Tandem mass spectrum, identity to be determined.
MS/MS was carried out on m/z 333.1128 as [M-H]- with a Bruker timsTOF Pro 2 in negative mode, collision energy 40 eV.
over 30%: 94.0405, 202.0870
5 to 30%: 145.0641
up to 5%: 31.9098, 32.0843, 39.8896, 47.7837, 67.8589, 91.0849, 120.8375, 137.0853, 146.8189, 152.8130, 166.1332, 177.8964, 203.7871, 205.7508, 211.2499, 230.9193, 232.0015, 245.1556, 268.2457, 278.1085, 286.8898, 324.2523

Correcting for [M-H]-, the parent compound comes out at 333.1128 + 1.0073 = 334.1201 Da.
formula_candidates=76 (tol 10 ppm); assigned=C16H19ClN4O2; error=+1.3 ppm; rdbe=9
Top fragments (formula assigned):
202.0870 C12H12NO2-, loss of C4H6ClN3
145.0641 C10H9O-, loss of C6H9ClN4O
94.0405 C4H4N3-, loss of C12H14ClNO2
Candidate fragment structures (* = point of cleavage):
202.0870 *NC(=O)C1(c2ccccc2*)CCOCC1
94.0405 *C(C)c1nc[nH]n1
Candidate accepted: CC(NC(=O)C1(c2ccccc2Cl)CCOCC1)c1nc[nH]n1, C16H19ClN4O2.
